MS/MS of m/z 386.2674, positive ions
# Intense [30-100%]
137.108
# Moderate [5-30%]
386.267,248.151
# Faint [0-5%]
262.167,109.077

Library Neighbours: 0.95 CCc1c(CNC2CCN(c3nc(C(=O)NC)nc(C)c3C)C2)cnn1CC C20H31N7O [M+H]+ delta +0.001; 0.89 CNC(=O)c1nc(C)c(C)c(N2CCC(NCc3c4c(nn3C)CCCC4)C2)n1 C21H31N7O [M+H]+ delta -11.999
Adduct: [M+H]+
Neutral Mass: 385.2590
Formula: C20H31N7O
Fragments: 262.167 C13H20N5O+; 248.151 C12H18N5O+; 137.108 C8H13N2+
Smiles: Cc1nc(C(=O)N(C)Cc2cn(C)nc2C(C)C)nc(N2CCC(N)C2)c1C
Instrument: Bruker timsTOF Pro 2
Collision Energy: 20 eV
Ccs: 197.8
